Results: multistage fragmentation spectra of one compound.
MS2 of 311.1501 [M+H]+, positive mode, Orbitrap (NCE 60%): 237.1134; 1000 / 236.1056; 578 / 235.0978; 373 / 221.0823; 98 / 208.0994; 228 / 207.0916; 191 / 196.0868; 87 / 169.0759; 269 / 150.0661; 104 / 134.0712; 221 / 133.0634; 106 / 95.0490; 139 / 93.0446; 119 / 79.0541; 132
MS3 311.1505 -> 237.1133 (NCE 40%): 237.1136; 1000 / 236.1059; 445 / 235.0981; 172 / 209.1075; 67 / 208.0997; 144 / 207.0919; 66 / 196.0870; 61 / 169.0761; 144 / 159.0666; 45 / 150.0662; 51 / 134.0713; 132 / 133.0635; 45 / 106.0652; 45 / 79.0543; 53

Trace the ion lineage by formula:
C17H19N4O2+ -(C3H6O2)-> C14H13N4+
Formula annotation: C17H18N4O2
Structural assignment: CCOC(C(=O)Nc1cnc2n[nH]c(C)c2c1)c1ccccc1
